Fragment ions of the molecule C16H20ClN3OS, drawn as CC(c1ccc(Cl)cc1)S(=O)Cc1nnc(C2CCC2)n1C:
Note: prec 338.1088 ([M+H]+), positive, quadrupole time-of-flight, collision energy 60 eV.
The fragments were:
# m/z	интенсивность
77.0396	32
81.0463	27
81.0592	22
82.0533	36
95.0609	86
97.0638	113
98.0725	21
103.0546	117
109.0769	104
110.0716	28
110.0842	30
122.0718	999
124.0875	198
136.0874	312
139.0319	54
150.1032	484
154.0437	68
